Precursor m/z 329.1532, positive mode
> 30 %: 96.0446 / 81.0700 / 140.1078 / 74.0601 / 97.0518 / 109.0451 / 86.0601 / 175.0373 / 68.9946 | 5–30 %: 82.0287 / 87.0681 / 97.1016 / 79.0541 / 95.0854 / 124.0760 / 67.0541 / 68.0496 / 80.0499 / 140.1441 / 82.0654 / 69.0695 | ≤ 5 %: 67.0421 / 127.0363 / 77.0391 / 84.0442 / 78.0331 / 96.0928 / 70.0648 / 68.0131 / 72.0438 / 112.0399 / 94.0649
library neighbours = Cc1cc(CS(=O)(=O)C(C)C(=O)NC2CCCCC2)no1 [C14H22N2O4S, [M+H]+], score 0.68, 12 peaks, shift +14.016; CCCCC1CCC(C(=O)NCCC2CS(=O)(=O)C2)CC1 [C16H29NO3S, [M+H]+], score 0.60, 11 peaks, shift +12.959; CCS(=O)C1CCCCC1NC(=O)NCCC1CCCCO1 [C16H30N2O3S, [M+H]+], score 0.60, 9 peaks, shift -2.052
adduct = [M+H]+
formula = C15H24N2O4S
smiles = Cc1cc(CS(=O)(=O)C(C)C(=O)NCC2CCCCC2)no1
instrument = Bruker timsTOF Pro 2
collision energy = 60 eV
ccs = 178.2
